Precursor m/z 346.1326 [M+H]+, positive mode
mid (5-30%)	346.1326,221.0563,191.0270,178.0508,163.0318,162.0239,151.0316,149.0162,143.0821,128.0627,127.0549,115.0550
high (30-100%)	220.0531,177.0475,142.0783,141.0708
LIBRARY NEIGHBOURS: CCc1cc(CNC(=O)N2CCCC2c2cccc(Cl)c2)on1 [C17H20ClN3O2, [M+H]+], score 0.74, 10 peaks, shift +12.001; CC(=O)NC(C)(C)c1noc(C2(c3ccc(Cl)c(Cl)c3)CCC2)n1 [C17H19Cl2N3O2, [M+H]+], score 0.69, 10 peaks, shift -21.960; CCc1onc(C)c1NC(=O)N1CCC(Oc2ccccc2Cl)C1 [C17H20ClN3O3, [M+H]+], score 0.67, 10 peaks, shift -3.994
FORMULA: C18H20ClN3O2
FRAGMENTS: 220.0531 C12H11ClNO+, 191.0270 C11H8ClO+, 177.0475 C11H10Cl+, 163.0318 C10H8Cl+, 162.0239 C10H7Cl+, 142.0783 C11H10+, 141.0708 C11H9+, 128.0627 C10H8+
RDBE: 10
SMILES: CCc1onc(C)c1NC(=O)N1CC=C(c2cccc(Cl)c2)CC1
INSTRUMENT: Bruker timsTOF Pro 2
COLLISION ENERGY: stepped 20/40/60 eV
CCS: 190.9
